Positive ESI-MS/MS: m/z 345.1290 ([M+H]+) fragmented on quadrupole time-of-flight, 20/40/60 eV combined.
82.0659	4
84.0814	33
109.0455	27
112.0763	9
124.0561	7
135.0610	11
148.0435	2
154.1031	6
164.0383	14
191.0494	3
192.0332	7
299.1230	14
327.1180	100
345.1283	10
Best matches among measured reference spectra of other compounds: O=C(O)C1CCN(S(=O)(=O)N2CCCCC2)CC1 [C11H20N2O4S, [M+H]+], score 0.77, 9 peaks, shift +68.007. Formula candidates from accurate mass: C10H16F4N6O3 (-0.8 ppm), C13H26FO5PS (-1.6 ppm), C15H21FN2O4S (+3.2 ppm), C18H17F5O (+5.1 ppm), C11H23F2N4O2PS (-8.8 ppm); 82 CHNOPSFCl formulas within 10 ppm. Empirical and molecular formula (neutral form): C15H21FN2O4S. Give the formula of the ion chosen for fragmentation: C15H22FN2O4S+. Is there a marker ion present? 109.0455 = fluorobenzyl; 84.0814 = tetrahydropyridinium (piperidine type). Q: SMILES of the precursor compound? C1C(C(=O)O)CCCN1S(=O)(=O)NCCCc1cccc(F)c1.
